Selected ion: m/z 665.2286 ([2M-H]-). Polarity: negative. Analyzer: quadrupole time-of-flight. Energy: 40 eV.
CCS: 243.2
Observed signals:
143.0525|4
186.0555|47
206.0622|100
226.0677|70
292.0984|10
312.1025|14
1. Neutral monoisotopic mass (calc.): 333.1176
2. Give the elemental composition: C18H17F2NO3
3. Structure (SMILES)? O=C(NCc1ccc(O)cc1)C1Cc2ccccc2OC1C(F)F
4. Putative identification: rac-(2R,3R)-2-(difluoromethyl)-N-[(4-hydroxyphenyl)methyl]-3,4-dihydro-2H-1-benzopyran-3-carboxamide
